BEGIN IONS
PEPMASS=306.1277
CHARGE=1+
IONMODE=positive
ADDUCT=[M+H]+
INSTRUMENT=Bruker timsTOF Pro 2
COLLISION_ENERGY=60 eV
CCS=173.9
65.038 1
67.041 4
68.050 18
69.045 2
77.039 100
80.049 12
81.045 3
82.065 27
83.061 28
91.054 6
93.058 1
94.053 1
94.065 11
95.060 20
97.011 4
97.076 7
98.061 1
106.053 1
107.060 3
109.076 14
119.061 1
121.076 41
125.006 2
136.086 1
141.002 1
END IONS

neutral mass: 305.1198
candidate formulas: C15H19N3O2S (+2.1 ppm), C10H20ClN7S (+4.9 ppm), C8H20FN3O8 (-9.9 ppm); 40 CHNOPSFCl formulas within 10 ppm
formula: C15H19N3O2S
fragments: 121.076 C7H9N2+; 95.060 C5H7N2+; 83.061 C4H7N2+; 82.065 C5H8N+; 77.039 C6H5+
diagnostic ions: 77.039 = phenyl
groups: sulfone; tertiary amine; benzene ring; pyrazole
smiles: Cc1cnn(C2CN(CCS(=O)(=O)c3ccccc3)C2)c1
